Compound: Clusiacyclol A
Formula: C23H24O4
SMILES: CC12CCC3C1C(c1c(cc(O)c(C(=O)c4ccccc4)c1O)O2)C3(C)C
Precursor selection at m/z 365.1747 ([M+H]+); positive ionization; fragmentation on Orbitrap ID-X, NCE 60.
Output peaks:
1) 53.038 (I=23)
2) 79.054 (I=137)
3) 81.070 (I=1000)
4) 95.049 (I=42)
5) 105.033 (I=189)
6) 165.018 (I=223)
7) 179.034 (I=99)
8) 207.065 (I=152)
